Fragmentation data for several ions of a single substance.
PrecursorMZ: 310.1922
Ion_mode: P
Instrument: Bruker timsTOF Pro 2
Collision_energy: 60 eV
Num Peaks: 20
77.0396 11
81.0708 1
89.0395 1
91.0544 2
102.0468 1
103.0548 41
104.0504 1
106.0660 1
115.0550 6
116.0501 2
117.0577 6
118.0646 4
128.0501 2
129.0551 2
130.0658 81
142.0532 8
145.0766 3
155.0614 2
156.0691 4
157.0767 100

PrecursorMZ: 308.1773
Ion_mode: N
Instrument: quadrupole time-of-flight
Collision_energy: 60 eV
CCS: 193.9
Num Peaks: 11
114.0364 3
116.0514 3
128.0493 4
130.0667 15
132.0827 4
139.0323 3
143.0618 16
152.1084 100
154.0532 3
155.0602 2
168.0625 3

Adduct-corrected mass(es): 309.1849 from 310.1922 as [M+H]+; 309.1846 from 308.1773 as [M-H]-.
formula	C19H23N3O
fragments	from the [M+H]+ precursor, 157.0767 C10H9N2+, 142.0532 C9H6N2+, 130.0658 C9H8N+, 103.0548 C8H7+, 77.0396 C6H5+
smiles	O=C(NCc1ccc(-c2c[nH]cn2)cc1)C1CCC2(CC1)CC2
